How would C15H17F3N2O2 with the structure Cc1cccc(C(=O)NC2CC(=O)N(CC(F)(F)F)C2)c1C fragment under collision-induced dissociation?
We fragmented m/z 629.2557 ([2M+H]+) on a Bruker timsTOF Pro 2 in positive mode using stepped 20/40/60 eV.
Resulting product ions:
TALL, > 30 % at m/z 150.092 166.048 315.132.
MEDIUM, 5–30 % at m/z 107.086.
SHORT, ≤ 5 % at m/z 133.066.
CCS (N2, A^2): 233.7
